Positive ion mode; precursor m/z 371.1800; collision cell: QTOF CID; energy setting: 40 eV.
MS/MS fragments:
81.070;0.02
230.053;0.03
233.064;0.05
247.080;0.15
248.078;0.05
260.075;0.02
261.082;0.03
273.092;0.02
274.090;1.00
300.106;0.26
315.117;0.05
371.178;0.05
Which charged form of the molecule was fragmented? [M+H]+. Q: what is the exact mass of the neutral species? 370.1718. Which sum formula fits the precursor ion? C19H21F2N6+. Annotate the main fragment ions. 315.117 C15H13F2N6+, 300.106 C15H12F2N5+, 274.090 C13H10F2N5+, 233.064 C11H7F2N4+. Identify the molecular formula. C19H20F2N6. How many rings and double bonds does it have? 12. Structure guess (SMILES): C=C(C)CN1CCN(c2ncnc3c2cnn3-c2ccc(F)c(F)c2)CC1. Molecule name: 1-[1-(3,4-difluorophenyl)-1H-pyrazolo[3,4-d]pyrimidin-4-yl]-4-(2-methylprop-2-en-1-yl)piperazine.
